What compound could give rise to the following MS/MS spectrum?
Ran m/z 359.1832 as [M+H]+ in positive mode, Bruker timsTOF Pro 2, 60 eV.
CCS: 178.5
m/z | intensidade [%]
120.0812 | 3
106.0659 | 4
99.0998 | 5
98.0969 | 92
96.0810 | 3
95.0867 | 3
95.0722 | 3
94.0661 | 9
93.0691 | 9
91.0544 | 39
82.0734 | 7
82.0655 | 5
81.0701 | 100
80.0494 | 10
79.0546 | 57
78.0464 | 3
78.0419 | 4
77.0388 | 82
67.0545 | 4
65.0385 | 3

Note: [M+H]+ assumed; M = 359.1832 - 1.0073 = 358.1759 Da.
formula_candidates=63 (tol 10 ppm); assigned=C17H22N6O3; error=+1.6 ppm; rdbe=10
Assign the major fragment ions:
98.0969 C6H12N+, loss of C11H11N5O3
91.0544 C7H7+, loss of C10H16N6O3
81.0701 C6H9+, loss of C11H14N6O3
79.0546 C6H7+, loss of C11H16N6O3
77.0388 C6H5+, loss of C11H18N6O3
Fragment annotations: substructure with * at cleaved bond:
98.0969 *NC1CCCCC1*
81.0701 *C1CCCCC1*
The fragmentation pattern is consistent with C#CCCC1(CCC(=O)NC2CCCCC2n2cc(C(=O)O)nn2)N=N1, formula C17H22N6O3.
